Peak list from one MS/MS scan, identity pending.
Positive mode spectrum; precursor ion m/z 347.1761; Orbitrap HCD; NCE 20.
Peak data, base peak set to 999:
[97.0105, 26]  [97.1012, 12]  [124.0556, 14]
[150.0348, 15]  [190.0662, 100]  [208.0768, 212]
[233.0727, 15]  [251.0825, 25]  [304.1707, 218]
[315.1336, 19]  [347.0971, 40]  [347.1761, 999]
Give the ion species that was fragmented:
[M+H]+
What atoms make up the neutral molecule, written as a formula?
C19H23FN2O3
Identify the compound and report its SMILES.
CC1=C(C(=O)OCC2CCCCC2)C(c2ccccc2F)NC(=O)N1
